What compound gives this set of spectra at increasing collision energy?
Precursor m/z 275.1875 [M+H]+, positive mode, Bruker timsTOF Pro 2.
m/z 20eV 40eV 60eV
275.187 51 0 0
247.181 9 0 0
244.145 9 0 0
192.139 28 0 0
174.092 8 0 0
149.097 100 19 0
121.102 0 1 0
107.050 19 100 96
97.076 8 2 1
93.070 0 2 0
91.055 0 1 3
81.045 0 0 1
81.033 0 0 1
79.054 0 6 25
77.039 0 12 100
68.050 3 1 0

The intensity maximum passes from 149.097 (C10H13O+) at low energy to 77.039 (C6H5+) at high energy.
FRAGMENTS: 192.139 C12H18NO+; 149.097 C10H13O+; 107.050 C7H7O+; 79.054 C6H7+; 77.039 C6H5+
FORMULA: C15H22N4O
SMILES: CC(C)Oc1cccc(CN(C)Cc2cn(C)nn2)c1
NAME: methyl[(1-methyl-1H-1,2,3-triazol-4-yl)methyl]{[3-(propan-2-yloxy)phenyl]methyl}amine
